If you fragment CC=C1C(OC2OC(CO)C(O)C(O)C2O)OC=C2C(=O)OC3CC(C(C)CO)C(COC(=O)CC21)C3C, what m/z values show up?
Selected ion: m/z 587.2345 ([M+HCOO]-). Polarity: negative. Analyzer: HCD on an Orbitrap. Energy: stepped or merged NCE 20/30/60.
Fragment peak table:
tall (> 30 %): 379.1739 [C20H27O7-] / 44.9978 [CHO2-] | medium (5–30 %): 587.2318 / 309.1694 [C17H25O5-] / 309.1323 [C16H21O6-] / 179.0555 [C6H11O6-] / 139.0033 [C6H3O4-] / 121.1020 / 121.0292 [C7H5O2-] / 95.0135 [C5H3O2-] / 93.0342 [C6H5O-] / 89.0239 [C3H5O3-] / 69.0342 [C4H5O-] / 68.9978 [C3HO2-] / 59.0134 [C2H3O2-] | short (≤ 5 %): 187.1332
